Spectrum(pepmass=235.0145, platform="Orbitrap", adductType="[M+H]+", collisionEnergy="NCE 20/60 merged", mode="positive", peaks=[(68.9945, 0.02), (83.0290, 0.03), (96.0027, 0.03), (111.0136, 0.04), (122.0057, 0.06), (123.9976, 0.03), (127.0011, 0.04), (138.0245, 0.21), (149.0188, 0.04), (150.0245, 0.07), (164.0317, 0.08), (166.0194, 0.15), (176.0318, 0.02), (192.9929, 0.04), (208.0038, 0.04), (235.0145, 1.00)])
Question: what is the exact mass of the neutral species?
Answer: 234.0075
Question: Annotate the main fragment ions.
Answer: 166.0194 C7H6N2OS+; 150.0245 C7H6N2S+; 138.0245 C6H6N2S+; 122.0057 C6H4NS+
Question: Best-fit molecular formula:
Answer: C8H5F3N2OS
Question: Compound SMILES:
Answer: Nc1nc2ccc(OC(F)(F)F)cc2s1
Question: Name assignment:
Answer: riluzole
